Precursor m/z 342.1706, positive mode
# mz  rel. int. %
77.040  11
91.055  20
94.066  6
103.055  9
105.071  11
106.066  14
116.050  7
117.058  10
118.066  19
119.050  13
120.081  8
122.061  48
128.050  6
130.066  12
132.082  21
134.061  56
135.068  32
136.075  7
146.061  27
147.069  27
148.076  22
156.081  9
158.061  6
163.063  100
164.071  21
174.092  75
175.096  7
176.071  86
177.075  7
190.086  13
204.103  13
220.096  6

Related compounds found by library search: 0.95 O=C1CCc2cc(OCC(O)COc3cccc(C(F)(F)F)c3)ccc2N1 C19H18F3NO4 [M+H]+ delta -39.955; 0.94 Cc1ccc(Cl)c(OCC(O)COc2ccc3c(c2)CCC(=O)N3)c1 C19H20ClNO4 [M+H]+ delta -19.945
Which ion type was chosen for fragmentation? [M+H]+
Formulas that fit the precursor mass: C17H24FNO5 (-1.5 ppm), C20H23NO4 (+1.8 ppm), C11H22F3N7S (+7.0 ppm); 39 CHNOPSFCl formulas within 10 ppm
Molecular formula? C20H23NO4
Mass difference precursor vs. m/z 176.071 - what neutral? C10H14O2
What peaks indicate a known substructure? 91.055 = benzyl/tropylium
Equivalents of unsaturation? 10
Structure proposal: C1(=O)CCc2cc(OCC(O)COc3ccc(CC)cc3)ccc2N1
Instrument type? Bruker timsTOF Pro 2
CE: 60 eV
Collision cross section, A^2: 187.9
